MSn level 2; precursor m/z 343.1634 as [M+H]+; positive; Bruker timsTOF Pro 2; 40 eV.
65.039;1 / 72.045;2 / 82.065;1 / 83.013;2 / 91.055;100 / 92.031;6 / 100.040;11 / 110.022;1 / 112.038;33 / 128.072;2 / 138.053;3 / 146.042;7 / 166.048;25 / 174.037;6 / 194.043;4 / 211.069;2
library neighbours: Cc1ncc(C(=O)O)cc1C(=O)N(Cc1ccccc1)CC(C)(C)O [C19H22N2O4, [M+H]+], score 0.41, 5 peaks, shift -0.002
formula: C17H21F3N2O2
fragments: 194.043 C7H7F3NO2+; 174.037 C7H6F2NO2+; 166.048 C6H7F3NO+; 138.053 C5H7F3N+; 112.038 C3H5F3N+; 100.040 C4H6NO2+; 92.031 C3H4F2N+
smiles: CC(CCc1ccccc1)NC(=O)C1CC(=O)N(CC(F)(F)F)C1
